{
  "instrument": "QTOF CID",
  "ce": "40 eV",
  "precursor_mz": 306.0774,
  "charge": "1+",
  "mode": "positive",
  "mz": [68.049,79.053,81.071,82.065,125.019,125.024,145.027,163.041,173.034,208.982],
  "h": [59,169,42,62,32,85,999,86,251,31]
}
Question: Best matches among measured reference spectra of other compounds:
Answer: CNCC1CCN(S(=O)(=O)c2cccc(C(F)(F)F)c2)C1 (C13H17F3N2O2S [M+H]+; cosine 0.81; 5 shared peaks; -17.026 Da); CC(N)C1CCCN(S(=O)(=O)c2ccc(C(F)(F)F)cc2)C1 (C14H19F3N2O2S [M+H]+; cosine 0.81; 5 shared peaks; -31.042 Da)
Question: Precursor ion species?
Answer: [M+H-H2O]+
Question: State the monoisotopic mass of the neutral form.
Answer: 323.0803
Question: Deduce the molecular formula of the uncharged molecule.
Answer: C13H16F3NO3S
Question: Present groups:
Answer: sulfonamide, benzene ring, trifluoromethyl
Question: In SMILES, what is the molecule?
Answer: O=S(=O)(NCCC1CCCO1)c1ccc(C(F)(F)F)cc1
Question: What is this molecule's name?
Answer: N-[2-(oxolan-2-yl)ethyl]-4-(trifluoromethyl)benzene-1-sulfonamide
